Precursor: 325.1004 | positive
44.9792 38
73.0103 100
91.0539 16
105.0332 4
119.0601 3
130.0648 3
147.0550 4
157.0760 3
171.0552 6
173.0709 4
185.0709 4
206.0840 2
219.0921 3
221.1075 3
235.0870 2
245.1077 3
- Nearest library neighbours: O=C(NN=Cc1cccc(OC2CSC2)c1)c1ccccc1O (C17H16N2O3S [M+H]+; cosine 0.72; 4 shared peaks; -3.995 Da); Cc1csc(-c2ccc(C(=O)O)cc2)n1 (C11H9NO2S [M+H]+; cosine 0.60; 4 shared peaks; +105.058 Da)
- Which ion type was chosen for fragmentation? [M+H]+
- Anyone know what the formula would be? C18H16N2O2S
- Which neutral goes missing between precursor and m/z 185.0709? C7H8OS
- Characteristic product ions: 105.0332 = benzoyl
- Report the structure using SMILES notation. c1cccc2c1n(CC(=O)c1ccccc1)c(=O)n2CC1CS1
- Instrument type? Orbitrap ID-X
- Energy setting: 60% (normalized)
